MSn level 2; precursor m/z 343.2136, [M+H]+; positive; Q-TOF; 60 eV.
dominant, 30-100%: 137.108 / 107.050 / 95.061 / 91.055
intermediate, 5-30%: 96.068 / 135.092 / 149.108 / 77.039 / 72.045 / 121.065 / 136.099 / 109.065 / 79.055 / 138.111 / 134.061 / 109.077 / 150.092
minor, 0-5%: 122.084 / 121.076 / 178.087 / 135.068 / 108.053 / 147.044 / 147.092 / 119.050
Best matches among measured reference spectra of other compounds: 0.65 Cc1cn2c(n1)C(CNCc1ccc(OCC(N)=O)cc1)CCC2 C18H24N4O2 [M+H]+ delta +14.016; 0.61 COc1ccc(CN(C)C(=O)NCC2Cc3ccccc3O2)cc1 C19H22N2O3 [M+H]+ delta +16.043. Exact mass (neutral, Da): 342.2056. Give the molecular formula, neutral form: C19H26N4O2. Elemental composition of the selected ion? C19H27N4O2+. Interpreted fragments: 137.108 C8H13N2+, 107.050 C7H7O+, 96.068 C5H8N2+, 95.061 C5H7N2+, 91.055 C7H7+. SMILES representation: CNC(=O)COc1ccccc1CNCC1CCCn2cc(C)nc21.
